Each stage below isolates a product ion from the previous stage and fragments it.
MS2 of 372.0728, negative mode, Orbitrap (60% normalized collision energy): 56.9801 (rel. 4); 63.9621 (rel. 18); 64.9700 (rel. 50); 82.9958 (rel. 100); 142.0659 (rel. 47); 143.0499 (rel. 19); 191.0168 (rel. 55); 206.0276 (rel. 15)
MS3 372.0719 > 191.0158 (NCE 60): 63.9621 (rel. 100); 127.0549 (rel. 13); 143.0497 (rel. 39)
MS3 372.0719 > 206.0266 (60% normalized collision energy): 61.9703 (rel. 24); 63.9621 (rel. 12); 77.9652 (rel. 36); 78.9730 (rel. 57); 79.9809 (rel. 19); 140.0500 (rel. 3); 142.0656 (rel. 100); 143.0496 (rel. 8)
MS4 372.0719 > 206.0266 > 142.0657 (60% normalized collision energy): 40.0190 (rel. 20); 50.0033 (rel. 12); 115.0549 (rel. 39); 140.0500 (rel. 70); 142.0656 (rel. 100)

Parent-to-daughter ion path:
C19H18NO3S2- -(C9H11NOS)-> C10H7O2S-
C19H18NO3S2- -(C9H10OS)-> C10H8NO2S-
adduct: [M-H]-
formula: C19H19NO3S2
name: N-(2-cyclopropyl-2-hydroxy-2-(thiophen-2-yl)ethyl)naphthalene-1-sulfonamide
smiles: O=S(=O)(NCC(O)(c1cccs1)C1CC1)c1cccc2ccccc12
